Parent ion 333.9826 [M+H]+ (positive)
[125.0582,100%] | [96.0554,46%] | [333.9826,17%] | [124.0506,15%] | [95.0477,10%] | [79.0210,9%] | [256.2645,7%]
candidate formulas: C19H5Cl2NO (+1.5 ppm), C16H6Cl2FNO2 (-1.9 ppm), C11H9Cl2N3O3S (+3.5 ppm); 41 CHNOPSFCl formulas within 5 ppm
formula: C11H9Cl2N3O3S
groups: methoxy, sulfonamide, benzene ring, aryl chloride
smiles: COc1nccnc1NS(=O)(=O)c1cccc(Cl)c1Cl
instrument: Orbitrap ID-X
collision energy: merged NCE 20/30/60
